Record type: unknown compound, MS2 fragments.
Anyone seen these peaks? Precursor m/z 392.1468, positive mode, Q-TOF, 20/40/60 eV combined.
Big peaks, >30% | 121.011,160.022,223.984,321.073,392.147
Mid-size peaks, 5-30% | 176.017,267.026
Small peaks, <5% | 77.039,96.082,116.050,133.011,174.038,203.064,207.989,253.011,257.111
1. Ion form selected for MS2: [M+H]+
2. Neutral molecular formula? C19H25N3O2S2
3. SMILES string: O=S(=O)(c1csc(-c2ccccc2)n1)N1CCCC(N2CCCC2)CC1
4. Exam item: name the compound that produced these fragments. 1-[(2-phenyl-1,3-thiazol-4-yl)sulfonyl]-4-(pyrrolidin-1-yl)azepane
